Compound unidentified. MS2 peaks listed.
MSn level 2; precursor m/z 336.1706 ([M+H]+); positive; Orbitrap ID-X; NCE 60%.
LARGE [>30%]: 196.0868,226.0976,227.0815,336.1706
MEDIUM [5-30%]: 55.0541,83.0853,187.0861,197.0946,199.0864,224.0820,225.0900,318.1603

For [M+H]+ the neutral molecule weighs 336.1706 - 1.0073 = 335.1633.
Candidates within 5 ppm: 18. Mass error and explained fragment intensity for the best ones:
C20H21N3O2 -0.2 ppm, 100%
C11H23FN7O2P -0.5 ppm, 96%
C10H19F2N9O2 +1.0 ppm, 100%
C8H24F2N7O3P -3.9 ppm, 86%
C13H18FN9O +4.4 ppm, 78%
Fragment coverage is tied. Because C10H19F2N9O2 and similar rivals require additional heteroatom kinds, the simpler C20H21N3O2 is chosen (-0.2 ppm; RDBE 12).
Fragment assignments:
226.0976 C13H12N3O+, loss of C7H10O
197.0946 C12H11N3+, loss of C8H11O2
196.0868 C12H10N3+, loss of C8H12O2
83.0853 C6H11+, loss of C14H11N3O2
55.0541 C4H7+, loss of C16H15N3O2
So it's Cc1c(NC(=O)C2CCCCC2)cccc1-c1nc2ncccc2o1, which fits C20H21N3O2.
